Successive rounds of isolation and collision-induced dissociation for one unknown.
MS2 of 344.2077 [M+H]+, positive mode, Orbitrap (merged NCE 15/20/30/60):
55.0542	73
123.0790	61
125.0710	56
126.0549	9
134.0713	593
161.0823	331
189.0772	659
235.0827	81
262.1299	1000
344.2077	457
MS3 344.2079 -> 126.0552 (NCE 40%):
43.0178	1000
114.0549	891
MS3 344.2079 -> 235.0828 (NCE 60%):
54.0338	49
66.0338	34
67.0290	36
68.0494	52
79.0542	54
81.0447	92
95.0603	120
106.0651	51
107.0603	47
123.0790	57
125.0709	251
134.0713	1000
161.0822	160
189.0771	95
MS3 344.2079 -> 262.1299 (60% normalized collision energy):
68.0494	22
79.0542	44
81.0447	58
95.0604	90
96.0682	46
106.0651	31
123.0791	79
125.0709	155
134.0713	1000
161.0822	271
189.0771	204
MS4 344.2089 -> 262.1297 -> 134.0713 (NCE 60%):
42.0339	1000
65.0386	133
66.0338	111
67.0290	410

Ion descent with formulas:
C18H26N5O2+ -(C6H10)-> C12H16N5O2+ -(C5H8N2O2)-> C7H8N3+
Deduce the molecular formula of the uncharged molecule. C18H25N5O2. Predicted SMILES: CCN(C(=O)c1cc(=O)n(-c2nc(C)cc(C)n2)[nH]1)C1CCCCC1.
